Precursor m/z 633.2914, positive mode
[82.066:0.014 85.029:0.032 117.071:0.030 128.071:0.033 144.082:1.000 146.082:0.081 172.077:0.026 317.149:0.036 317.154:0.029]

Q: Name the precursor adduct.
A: [2M+H]+
Q: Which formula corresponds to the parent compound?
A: C17H20N2O4
Q: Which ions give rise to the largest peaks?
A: 317.149 C17H21N2O4+; 146.082 C6H12NO3+; 144.082 C10H10N+; 128.071 C6H10NO2+; 85.029 C4H5O2+
Q: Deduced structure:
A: Cn1cc(CC(=O)N2CCOC(CC(=O)O)C2)c2ccccc21
Q: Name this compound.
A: 2-{4-[2-(1-methyl-1H-indol-3-yl)acetyl]morpholin-2-yl}acetic acid
Q: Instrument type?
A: Bruker timsTOF Pro 2
Q: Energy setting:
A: 60 eV
Q: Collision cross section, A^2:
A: 236.7
